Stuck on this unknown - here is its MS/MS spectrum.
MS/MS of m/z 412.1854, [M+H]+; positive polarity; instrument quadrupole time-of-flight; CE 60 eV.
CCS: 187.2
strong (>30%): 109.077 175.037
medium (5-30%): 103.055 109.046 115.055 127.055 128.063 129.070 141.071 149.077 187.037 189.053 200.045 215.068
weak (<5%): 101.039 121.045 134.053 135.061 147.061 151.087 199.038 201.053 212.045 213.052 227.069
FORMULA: C20H24F3N3O3
NAME: 3-(1,5-dimethyl-1H-pyrazol-4-yl)-N-{4-[3-(trifluoromethoxy)phenyl]oxan-4-yl}propanamide
SMILES: Cc1c(CCC(=O)NC2(c3cccc(OC(F)(F)F)c3)CCOCC2)cnn1C
